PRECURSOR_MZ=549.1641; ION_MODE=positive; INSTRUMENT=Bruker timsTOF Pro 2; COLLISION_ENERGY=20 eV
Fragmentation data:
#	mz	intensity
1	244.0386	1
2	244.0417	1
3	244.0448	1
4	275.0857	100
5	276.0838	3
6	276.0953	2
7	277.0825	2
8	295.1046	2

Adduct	[2M+H]+
Formula	C14H14N2O2S
